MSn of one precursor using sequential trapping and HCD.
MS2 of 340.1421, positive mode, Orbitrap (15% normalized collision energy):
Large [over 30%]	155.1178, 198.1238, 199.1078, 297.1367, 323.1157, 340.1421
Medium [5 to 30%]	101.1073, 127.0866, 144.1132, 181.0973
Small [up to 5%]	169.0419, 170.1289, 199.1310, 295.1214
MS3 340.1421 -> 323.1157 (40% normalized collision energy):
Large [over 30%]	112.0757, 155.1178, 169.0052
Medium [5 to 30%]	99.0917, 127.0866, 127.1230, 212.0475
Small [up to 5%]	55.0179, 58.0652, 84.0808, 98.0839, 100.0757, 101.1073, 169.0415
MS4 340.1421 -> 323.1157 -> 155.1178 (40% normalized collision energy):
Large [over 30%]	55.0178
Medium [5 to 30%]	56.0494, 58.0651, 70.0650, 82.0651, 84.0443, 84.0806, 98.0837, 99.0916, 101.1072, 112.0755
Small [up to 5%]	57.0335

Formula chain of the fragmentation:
C16H23ClN3O3+ -(H3N)-> C16H20ClN2O3+ -(C8H5ClO2)-> C8H15N2O+
State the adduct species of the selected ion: [M+H]+. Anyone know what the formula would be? C16H22ClN3O3. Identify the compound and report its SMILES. Cc1cc(Cl)ccc1OC(C)C(=O)N1CCCN(C(N)=O)CC1.
